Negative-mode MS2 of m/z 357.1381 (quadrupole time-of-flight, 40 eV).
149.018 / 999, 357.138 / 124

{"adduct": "[M-H]-", "formula": "C18H22N4O2S", "precursor_ion": "C18H21N4O2S-", "groups": "amide, lactam, tertiary amine, benzene ring, piperidine, thiazole", "smiles": "O=C(CN1CCC(N2CCCC2=O)CC1)Nc1nc2ccccc2s1"}
